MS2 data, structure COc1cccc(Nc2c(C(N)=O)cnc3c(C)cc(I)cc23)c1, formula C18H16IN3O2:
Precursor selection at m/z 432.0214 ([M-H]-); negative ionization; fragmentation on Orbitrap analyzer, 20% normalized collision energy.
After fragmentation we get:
dominant [over 30%]: 126.9039 [I-]	432.0199 [C18H15IN3O2-]. intermediate [5 to 30%]: 41.9979 [CNO-]	389.0136 [C17H14IN2O-]. minor [up to 5%]: 282.9720 [C10H8IN2-].
